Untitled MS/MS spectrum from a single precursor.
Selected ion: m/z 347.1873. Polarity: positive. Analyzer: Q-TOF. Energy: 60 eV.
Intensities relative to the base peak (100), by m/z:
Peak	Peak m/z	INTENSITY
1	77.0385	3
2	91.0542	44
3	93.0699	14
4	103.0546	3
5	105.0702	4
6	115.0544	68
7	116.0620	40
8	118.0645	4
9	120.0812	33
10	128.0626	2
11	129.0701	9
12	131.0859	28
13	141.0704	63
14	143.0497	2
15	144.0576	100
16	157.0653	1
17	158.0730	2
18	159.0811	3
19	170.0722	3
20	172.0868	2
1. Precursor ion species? [M+H]+
2. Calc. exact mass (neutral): 346.1794
3. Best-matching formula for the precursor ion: C21H23N4O+
4. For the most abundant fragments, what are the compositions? 141.0704 C11H9+, 120.0812 C8H10N+, 116.0620 C9H8+, 115.0544 C9H7+, 91.0542 C7H7+
5. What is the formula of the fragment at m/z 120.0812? C8H10N+
6. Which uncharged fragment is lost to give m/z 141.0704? C10H14N4O
7. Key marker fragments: 91.0542 = benzyl/tropylium; 77.0385 = phenyl
8. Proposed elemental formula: C21H22N4O
9. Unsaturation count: 13
10. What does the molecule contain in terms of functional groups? amide, benzene ring
11. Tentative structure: Cc1ccccc1C1CC1C(=O)NCc1ccccc1Cn1cncn1
